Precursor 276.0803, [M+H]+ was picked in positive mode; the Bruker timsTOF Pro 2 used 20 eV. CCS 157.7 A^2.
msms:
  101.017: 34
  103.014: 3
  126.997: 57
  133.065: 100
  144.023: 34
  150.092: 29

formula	C13H13N3O2S
name	3-[(1R,2S)-2-hydroxy-2,3-dihydro-1H-inden-1-yl]-1-(1,3-thiazol-2-yl)urea
smiles	O=C(Nc1nccs1)NC1c2ccccc2CC1O
